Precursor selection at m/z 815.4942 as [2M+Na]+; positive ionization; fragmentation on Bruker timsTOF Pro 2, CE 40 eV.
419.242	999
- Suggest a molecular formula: C23H32N4O2
- Assign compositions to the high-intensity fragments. 419.242 C23H32N4NaO2+
